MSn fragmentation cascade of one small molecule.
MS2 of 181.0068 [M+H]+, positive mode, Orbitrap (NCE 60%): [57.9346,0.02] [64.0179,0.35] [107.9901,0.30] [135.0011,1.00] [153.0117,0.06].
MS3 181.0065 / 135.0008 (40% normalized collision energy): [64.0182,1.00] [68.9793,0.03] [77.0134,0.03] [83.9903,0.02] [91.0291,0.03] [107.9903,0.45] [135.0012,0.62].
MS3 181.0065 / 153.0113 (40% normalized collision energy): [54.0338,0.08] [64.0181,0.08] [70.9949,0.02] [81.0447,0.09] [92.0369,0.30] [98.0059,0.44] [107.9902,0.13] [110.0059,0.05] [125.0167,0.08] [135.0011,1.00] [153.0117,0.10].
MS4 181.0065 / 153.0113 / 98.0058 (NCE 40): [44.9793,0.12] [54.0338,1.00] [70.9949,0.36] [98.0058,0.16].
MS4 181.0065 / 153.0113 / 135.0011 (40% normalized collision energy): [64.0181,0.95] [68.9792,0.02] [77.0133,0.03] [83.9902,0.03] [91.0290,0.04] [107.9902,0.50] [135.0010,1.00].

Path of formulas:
C7H5N2O2S+, minus CH2O2 gives C6H3N2S+
C7H5N2O2S+, minus CO gives C6H5N2OS+, minus C2HNO gives C4H4NS+
C7H5N2O2S+, minus CO gives C6H5N2OS+, minus H2O gives C6H3N2S+
From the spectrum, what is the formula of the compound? C7H4N2O2S. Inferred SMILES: O=C(O)c1ncnc2sccc12. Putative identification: thieno[2,3-d]pyrimidine-4-carboxylic acid.
